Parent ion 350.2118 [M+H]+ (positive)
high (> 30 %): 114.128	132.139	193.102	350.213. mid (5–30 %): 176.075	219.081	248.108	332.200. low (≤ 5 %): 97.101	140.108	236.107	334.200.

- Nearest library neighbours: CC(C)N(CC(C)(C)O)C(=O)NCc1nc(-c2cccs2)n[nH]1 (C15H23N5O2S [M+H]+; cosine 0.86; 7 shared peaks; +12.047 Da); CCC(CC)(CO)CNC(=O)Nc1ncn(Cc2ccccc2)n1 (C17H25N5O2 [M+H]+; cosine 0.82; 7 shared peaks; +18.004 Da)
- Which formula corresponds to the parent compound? C15H31N3O4S
- Main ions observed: 332.200 C15H30N3O3S+; 132.139 C7H18NO+; 114.128 C7H16N+
- What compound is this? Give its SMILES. C1CN(S(C)(=O)=O)CCC1CNC(=O)NCC(O)C(CC)CC
- Compound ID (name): 3-(3-ethyl-2-hydroxypentyl)-1-[(1-methanesulfonylpiperidin-4-yl)methyl]urea
- Instrument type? Bruker timsTOF Pro 2
- Collision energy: 20 eV
- CCS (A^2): 180.7
